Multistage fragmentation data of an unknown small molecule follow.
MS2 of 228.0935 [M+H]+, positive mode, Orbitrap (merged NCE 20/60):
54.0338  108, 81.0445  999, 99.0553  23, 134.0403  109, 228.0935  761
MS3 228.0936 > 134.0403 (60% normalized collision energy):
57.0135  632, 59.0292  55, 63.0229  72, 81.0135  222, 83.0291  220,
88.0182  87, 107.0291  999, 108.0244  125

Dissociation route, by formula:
C13H11FN3+ -(C5H6N2)-> C8H5FN+
FORMULA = C13H10FN3
CLASS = Benzene and substituted derivatives / Benzonitriles
SMILES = c1ncc2n1C(c1ccc(C#N)cc1F)CC2
NAME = osilodrostat
